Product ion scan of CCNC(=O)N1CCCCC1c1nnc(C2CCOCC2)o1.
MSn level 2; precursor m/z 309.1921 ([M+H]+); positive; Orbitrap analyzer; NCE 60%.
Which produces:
55.0543 15
82.0651 100
109.0760 36
137.0710 60
138.0788 24
152.0819 49
165.1024 32
166.1103 41
